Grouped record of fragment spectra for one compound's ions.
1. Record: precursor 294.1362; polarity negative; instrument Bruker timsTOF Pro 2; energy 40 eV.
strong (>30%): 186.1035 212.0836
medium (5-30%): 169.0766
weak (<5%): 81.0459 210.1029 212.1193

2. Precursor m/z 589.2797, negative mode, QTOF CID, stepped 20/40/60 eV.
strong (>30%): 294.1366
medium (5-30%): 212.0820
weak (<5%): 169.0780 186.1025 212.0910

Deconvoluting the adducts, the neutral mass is 295.1435 from 294.1362 as [M-H]-, 295.1435 from 589.2797 as [2M-H]-.
Formula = C16H17N5O
Fragments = from the [M-H]- precursor, 212.0836 C12H10N3O-, 186.1035 C11H12N3-, 169.0766 C11H9N2-, 81.0459 C4H5N2-
Smiles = c1nn(C)cc1C(=O)Nc1cccc(-c2nc(C)c(C)[nH]2)c1
